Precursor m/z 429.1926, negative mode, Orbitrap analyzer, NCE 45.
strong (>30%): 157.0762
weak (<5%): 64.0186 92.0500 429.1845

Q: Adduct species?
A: [M-H]-
Q: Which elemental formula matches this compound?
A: C25H26N4O3
Q: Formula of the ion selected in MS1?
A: C25H25N4O3-
Q: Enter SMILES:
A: Cc1c(C(O)=C2C(=O)C(=O)N(CCN(C)C)C2c2ccccc2)cnn1-c1ccccc1
